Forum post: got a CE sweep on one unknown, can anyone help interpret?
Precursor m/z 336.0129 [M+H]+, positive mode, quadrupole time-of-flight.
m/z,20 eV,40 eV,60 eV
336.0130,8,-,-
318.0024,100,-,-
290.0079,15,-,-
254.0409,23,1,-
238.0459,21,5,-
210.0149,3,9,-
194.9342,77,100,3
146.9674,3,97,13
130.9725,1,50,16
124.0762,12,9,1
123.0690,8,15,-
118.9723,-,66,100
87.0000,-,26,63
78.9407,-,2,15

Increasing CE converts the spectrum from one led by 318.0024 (C12H13ClNO3S2+) to one led by 118.9723 (C4H4ClS+).
MS2 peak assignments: 318.0024 C12H13ClNO3S2+, 290.0079 C11H13ClNO2S2+, 194.9342 C5H4ClO2S2+, 130.9725 C5H4ClS+, 124.0762 C7H10NO+, 123.0690 C7H9NO+, 118.9723 C4H4ClS+. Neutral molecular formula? C12H14ClNO4S2. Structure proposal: Cc1cc(S(=O)(=O)N2C3CCC2C(C(=O)O)C3)sc1Cl. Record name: 7-[(5-chloro-4-methylthiophen-2-yl)sulfonyl]-7-azabicyclo[2.2.1]heptane-2-carboxylic acid.
